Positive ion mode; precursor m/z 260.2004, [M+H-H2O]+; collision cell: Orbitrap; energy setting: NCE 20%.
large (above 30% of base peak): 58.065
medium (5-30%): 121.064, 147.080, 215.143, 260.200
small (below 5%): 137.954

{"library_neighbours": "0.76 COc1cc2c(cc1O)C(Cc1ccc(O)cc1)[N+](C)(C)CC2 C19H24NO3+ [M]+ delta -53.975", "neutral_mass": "277.2042", "formula": "C17H27NO2", "fragments": "215.143 C15H19O+; 121.064 C8H9O+; 58.065 C3H8N+", "rdbe": "5", "class": "Anisoles", "name": "venlafaxine", "smiles": "COc1ccc(C(CN(C)C)C2(O)CCCCC2)cc1"}
